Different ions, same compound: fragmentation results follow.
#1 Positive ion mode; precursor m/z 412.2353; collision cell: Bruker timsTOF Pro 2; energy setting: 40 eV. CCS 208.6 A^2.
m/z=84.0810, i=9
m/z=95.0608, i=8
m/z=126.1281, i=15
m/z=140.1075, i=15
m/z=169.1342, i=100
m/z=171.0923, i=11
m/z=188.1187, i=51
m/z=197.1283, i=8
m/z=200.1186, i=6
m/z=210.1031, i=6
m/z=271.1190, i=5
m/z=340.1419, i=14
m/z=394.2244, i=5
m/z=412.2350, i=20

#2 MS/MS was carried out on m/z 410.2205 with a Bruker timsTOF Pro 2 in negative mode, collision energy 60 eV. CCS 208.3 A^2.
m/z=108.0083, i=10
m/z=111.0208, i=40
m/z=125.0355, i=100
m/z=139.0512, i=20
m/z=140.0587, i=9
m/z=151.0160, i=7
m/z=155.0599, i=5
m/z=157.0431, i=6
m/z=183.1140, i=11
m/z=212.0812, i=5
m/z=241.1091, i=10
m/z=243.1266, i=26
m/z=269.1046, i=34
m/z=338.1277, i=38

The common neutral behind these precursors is 411.2280 from 412.2353 as [M+H]+, 411.2278 from 410.2205 as [M-H]-.
Formula: C22H29N5O3
Fragments: from the [M+H]+ precursor, 340.1419 C17H18N5O3+, 188.1187 C11H14N3+, 169.1342 C9H17N2O+, 140.1075 C8H14NO+, 126.1281 C8H16N+
Smiles: CCCC1(CCC)NC(=O)N(CC(=O)Nc2c(C)nn(-c3ccccc3)c2C)C1=O
